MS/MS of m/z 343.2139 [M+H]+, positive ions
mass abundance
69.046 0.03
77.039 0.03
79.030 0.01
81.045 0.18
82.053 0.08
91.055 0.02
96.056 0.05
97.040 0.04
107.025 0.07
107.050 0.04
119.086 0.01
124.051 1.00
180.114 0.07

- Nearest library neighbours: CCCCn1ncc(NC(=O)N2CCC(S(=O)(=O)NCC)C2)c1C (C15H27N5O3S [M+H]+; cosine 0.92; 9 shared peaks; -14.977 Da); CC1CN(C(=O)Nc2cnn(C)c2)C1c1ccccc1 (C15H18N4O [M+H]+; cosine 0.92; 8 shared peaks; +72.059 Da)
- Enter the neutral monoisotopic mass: 342.2056
- Which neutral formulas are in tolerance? C19H26N4O2 (+3.1 ppm), C11H31ClN8S (-4.3 ppm), C12H31N4O5P (+10.0 ppm); 32 CHNOPSFCl formulas within 10 ppm
- Best-fit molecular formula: C19H26N4O2
- Which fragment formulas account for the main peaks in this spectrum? 180.114 C9H14N3O+; 124.051 C5H6N3O+; 107.025 C5H3N2O+; 82.053 C4H6N2+; 81.045 C4H5N2+
- Deduced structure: c1nn(CCCC)c(C)c1NC(=O)N1Cc2ccccc2OCC1C
- Compound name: N-(1-butyl-5-methyl-1H-pyrazol-4-yl)-3-methyl-2,3,4,5-tetrahydro-1,4-benzoxazepine-4-carboxamide
- Which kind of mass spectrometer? Bruker timsTOF Pro 2
- CE: 60 eV
- Collision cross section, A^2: 187.4
